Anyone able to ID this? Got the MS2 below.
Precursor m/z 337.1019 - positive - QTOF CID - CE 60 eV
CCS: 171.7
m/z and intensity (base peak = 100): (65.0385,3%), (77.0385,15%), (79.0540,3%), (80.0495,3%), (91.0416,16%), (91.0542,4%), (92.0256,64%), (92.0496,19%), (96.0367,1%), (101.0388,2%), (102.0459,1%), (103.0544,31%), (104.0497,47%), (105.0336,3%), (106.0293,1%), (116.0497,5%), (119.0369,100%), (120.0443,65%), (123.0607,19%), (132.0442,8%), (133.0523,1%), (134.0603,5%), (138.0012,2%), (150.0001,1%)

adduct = [M+H]+
formula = C16H17FN2O3S
smiles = CS(=O)(=O)Nc1ccccc1C(=O)NCCc1cccc(F)c1
